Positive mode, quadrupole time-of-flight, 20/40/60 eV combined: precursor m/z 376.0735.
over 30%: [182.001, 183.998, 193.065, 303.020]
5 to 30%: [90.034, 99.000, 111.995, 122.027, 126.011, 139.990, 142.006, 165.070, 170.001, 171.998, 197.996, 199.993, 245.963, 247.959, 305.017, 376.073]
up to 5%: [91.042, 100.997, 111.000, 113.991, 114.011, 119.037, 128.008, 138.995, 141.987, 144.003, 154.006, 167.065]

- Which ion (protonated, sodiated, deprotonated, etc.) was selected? [M+H]+
- Determine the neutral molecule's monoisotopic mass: 375.0656
- Parent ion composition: C14H19ClN3O5S+
- Annotate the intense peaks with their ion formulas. 303.020 C11H12ClN2O4S+, 245.963 C8H5ClNO4S+, 182.001 C8H5ClNO2+, 170.001 C7H5ClNO2+, 139.990 C6H3ClNO+
- Assign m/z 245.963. C8H5ClNO4S+
- Loss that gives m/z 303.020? C3H7NO
- Which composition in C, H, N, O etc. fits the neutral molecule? C14H18ClN3O5S
- What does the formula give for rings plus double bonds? 7
- Key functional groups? amide; lactam; sulfonamide; benzene ring; aryl chloride
- SMILES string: CCNC(=O)CN(CC)S(=O)(=O)c1cc2c(cc1Cl)NC(=O)CO2
- What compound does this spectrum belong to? N-ethyl-2-(N-ethyl-6-chloro-3-oxo-3,4-dihydro-2H-1,4-benzoxazine-7-sulfonamido)acetamide
